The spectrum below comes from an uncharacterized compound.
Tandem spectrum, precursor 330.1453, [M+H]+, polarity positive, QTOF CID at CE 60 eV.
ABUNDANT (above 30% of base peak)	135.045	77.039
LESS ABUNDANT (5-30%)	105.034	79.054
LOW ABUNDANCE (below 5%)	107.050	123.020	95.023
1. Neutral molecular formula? C17H19N3O4
2. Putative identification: N-[(1,3-dioxaindan-5-yl)methyl]-N-methyl-6-oxo-1-propyl-1,6-dihydropyridazine-3-carboxamide
3. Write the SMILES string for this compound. CCCn1nc(C(=O)N(C)Cc2ccc3c(c2)OCO3)ccc1=O
